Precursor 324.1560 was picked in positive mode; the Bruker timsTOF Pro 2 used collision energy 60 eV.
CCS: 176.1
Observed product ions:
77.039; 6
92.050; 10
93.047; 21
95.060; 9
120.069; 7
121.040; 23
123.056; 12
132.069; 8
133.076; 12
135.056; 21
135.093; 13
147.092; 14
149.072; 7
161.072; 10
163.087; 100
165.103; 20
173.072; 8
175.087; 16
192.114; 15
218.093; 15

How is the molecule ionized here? [M+H]+
Mass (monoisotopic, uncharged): 323.1481
Loss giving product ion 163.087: C6H11NO4
Formula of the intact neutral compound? C15H21N3O5
Write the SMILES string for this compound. C1(c2nc(C)c(C(=O)O)[nH]2)CCCN(C(=O)OC2CCOC2)C1
